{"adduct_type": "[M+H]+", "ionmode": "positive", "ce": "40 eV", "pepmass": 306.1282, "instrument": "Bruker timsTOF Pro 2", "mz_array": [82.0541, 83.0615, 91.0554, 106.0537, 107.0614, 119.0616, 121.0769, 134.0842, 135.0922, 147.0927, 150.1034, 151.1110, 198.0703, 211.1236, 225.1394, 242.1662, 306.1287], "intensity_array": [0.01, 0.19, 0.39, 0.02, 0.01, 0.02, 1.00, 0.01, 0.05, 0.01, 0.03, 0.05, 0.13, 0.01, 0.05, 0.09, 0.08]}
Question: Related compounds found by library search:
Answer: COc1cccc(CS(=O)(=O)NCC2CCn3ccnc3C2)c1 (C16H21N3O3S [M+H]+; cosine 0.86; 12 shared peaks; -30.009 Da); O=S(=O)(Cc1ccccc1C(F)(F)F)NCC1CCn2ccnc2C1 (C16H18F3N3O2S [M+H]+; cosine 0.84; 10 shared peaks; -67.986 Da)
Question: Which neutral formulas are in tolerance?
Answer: C11H22ClF2NO4 (+1.2 ppm), C13H13F2N7 (+2.9 ppm), C15H19N3O2S (+3.7 ppm), C11H19N3O7 (-4.5 ppm), C10H20ClN7S (+6.5 ppm); 42 CHNOPSFCl formulas within 10 ppm
Question: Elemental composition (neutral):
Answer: C15H19N3O2S
Question: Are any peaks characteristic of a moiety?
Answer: 91.0554 = benzyl/tropylium
Question: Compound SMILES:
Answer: O=S(=O)(Cc1ccccc1)NCC1CCn2ccnc2C1
